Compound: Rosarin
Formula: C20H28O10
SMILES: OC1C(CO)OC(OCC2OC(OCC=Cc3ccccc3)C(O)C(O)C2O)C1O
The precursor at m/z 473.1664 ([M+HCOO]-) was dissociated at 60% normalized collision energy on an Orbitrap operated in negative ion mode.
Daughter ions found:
44.998=100
71.013=52
59.013=48
85.029=20
101.024=18
113.024=16
73.029=13
89.024=13
